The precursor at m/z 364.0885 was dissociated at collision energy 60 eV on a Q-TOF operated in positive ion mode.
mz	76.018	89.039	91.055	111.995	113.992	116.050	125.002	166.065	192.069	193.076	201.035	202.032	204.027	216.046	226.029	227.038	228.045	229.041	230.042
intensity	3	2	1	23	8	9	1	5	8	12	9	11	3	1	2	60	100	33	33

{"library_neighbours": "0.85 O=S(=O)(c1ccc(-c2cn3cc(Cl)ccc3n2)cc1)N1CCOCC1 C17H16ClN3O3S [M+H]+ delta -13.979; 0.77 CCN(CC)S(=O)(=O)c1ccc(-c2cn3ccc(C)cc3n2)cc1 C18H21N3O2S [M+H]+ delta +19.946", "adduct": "[M+H]+", "formula": "C17H18ClN3O2S", "smiles": "Clc1ccc2nc(-c3ccc(S(=O)(=O)N(CC)CC)cc3)cn2c1", "name": "4-{6-chloroimidazo[1,2-a]pyridin-2-yl}-N,N-diethylbenzene-1-sulfonamide"}
